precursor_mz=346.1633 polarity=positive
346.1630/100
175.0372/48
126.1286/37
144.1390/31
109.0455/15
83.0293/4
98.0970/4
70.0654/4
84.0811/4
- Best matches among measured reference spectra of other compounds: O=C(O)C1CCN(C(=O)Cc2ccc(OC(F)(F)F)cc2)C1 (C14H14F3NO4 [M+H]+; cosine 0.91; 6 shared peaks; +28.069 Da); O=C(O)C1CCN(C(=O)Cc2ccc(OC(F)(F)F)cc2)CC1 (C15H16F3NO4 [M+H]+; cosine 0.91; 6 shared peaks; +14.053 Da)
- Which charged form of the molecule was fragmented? [M+H]+
- Neutral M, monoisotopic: 345.1552
- Formulas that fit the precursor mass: C13H24N5O4P (-1.6 ppm), C17H22F3NO3 (+2.4 ppm), C11H27N3O7S (-2.7 ppm), C14H27Cl2F2N3 (+2.9 ppm), C11H23F3N5O2P (+5.4 ppm); 52 CHNOPSFCl formulas within 10 ppm
- Which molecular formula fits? C17H22F3NO3
- Peak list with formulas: 175.0372 C8H6F3O+, 144.1390 C8H18NO+, 126.1286 C8H16N+, 98.0970 C6H12N+, 84.0811 C5H10N+, 70.0654 C4H8N+
- Characteristic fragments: 70.0654 = pyrrolinium (proline/pyrrolidine immonium)
- Substructures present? amide, alcohol, benzene ring, pyrrolidine, trifluoromethyl
- Annotated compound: 1-[3-(hydroxymethyl)-3-propylpyrrolidin-1-yl]-2-[3-(trifluoromethoxy)phenyl]ethan-1-one
- Structure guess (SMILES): CCCC1(CO)CCN(C(=O)Cc2cccc(OC(F)(F)F)c2)C1
- Which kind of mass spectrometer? Bruker timsTOF Pro 2
- Energy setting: 20/40/60 eV combined
- CCS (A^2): 180.6
